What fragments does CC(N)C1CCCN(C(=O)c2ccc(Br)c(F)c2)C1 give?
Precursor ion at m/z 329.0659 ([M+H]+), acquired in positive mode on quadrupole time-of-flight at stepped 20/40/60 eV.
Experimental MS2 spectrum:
94.0219 4
172.9401 36
200.9363 100
243.9777 4
312.0403 55
329.0662 18
CCS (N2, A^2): 169.4
